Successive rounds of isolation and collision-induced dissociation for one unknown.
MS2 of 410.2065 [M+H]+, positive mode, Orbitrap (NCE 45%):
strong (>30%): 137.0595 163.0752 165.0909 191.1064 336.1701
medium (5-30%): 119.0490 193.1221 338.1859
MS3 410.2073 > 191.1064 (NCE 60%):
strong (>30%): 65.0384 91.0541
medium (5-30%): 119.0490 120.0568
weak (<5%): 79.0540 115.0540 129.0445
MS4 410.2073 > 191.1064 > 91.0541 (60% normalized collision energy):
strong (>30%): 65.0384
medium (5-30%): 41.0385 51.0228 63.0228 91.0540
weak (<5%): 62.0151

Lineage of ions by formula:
C23H28N3O4+ -(C11H13N3O2)-> C12H15O2+ -(C5H8O2)-> C7H7+
Formula	C23H27N3O4
Smiles	CCOC(=O)c1nc(NCCc2ccc(OCC)c(OCC)c2)c2ccccc2n1
